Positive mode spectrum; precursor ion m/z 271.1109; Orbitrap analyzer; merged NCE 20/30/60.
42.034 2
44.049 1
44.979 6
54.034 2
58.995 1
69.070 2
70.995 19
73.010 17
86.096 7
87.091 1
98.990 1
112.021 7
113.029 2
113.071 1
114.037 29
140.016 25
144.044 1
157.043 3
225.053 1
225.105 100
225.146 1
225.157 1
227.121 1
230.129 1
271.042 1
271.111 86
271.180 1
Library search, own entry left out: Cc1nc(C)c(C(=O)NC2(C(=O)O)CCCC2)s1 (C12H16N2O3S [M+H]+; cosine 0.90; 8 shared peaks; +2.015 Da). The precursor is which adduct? [M+H]+. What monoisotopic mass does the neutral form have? 270.1038. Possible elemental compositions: C12H18N2O3S (-0.7 ppm), C11H20ClFO4 (+0.8 ppm), C15H14F4 (+1.7 ppm), C12H15F5O (-2.5 ppm), C9H19FN2O4S (-4.9 ppm); 13 CHNOPSFCl formulas within 5 ppm. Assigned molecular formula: C12H18N2O3S. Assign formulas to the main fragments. 225.105 C11H17N2OS+; 140.016 C6H6NOS+; 114.037 C5H8NS+; 112.021 C5H6NS+; 86.096 C5H12N+. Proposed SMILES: CCC(C)C(NC(=O)c1sc(C)nc1C)C(=O)O.
